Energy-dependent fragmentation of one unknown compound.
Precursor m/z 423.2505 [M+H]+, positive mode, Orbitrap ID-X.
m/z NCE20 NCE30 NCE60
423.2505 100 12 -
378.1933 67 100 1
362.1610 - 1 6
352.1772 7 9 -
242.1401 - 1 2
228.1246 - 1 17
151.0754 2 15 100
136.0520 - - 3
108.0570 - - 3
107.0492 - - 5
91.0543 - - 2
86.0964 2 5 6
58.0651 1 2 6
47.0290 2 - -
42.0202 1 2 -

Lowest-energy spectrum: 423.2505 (C23H31N6O2+) on top. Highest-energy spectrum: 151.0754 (C9H11O2+) on top.
- Which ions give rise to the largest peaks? 378.1933 C21H24N5O2+; 228.1246 C12H14N5+; 151.0754 C9H11O2+
- Formula: C23H30N6O2
- Proposed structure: COc1ccc(Cc2nc3c4c(C)c(C)n(CCCN(C)C)c4ncn3n2)cc1OC
